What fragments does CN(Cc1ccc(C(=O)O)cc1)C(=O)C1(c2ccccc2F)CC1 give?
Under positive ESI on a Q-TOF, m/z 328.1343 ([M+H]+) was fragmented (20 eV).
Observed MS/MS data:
# big peaks
135.0444 [C8H7O2+]	328.1341 [C19H19FNO3+]
# mid-size peaks
109.0451 [C7H6F+]	137.0763 [C9H10F+]	164.0711 [C9H10NO2+]	300.1393 [C18H19FNO2+]
# small peaks
163.0560 [C10H8FO+]	176.0875 [C11H11FN+]	257.0973
Ion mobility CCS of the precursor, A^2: 175.1
